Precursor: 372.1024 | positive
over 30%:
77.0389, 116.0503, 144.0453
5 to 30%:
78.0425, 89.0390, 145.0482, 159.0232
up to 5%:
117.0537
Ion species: [M+H]+. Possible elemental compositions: C18H17N3O4S (+3.1 ppm), C11H18FN3O10 (-6.7 ppm), C16H16F3N3O2S (+9.7 ppm); 123 CHNOPSFCl formulas within 10 ppm. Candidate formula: C18H17N3O4S. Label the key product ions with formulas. 144.0453 C9H6NO+; 116.0503 C8H6N+; 77.0389 C6H5+. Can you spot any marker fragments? 77.0389 = phenyl. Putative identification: ethyl 4-methyl-2-(5-methyl-3-phenyl-1,2-oxazole-4-amido)-1,3-thiazole-5-carboxylate. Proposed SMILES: c1cccc(-c2noc(C)c2C(=O)Nc2nc(C)c(C(=O)OCC)s2)c1. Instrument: Bruker timsTOF Pro 2. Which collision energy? 60 eV. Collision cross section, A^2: 186.4.
